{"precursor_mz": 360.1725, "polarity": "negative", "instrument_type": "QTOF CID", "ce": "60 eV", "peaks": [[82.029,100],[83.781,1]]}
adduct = [M-H]-
neutral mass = 361.1790
candidate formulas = C11H28FN5O5S (+0.7 ppm), C22H23N3O2 (+2.1 ppm), C12H24FN9OS (-3.0 ppm); 58 CHNOPSFCl formulas within 10 ppm
formula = C22H23N3O2
smiles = Cc1onc(-c2cccnc2)c1C(=O)NCC1(Cc2ccccc2)CCC1
name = N-[(1-benzylcyclobutyl)methyl]-5-methyl-3-(pyridin-3-yl)-1,2-oxazole-4-carboxamide
